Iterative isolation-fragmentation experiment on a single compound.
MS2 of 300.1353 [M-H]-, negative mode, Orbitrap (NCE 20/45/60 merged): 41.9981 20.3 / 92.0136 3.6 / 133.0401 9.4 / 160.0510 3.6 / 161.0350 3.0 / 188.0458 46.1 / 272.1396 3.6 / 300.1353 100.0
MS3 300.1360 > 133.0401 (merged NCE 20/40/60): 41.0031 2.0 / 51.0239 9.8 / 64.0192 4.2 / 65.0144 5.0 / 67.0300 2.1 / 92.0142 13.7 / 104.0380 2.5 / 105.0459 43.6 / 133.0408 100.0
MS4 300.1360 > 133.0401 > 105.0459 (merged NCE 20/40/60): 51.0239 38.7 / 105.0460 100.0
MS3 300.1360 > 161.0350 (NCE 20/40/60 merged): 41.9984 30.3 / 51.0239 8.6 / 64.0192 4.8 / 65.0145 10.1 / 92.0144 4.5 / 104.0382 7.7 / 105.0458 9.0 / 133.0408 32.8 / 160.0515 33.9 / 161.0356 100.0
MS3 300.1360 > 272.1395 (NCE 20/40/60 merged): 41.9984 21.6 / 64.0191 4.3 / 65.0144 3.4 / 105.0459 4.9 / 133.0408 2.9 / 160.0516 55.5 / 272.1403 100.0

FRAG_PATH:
C16H18N3O3- -(C9H13NO2)-> C7H5N2O- -(CO)-> C6H5N2-
C16H18N3O3- -(C8H13NO)-> C8H5N2O2-
C16H18N3O3- -(CO)-> C15H18N3O2-
formula: C16H19N3O3
smiles: O=C(c1cc(-c2ccoc2)n[nH]1)N1CC(C2CCOCC2)C1
